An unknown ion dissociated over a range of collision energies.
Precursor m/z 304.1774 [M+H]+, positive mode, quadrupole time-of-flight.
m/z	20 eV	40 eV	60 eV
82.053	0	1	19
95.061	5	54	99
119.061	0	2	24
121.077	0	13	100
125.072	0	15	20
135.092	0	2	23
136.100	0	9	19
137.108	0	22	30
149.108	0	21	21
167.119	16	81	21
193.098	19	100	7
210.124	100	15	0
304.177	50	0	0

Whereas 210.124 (C10H16N3O2+) is the most intense fragment under gentle conditions, 121.077 (C7H9N2+) prevails under harsh ones.
What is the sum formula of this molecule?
C15H21N5O2
Can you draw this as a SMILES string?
CCn1ccnc1C1OCCC1C(=O)NC(C)c1cn[nH]c1
Which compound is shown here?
(2R,3R)-2-(1-ethyl-1H-imidazol-2-yl)-N-[1-(1H-pyrazol-4-yl)ethyl]oxolane-3-carboxamide
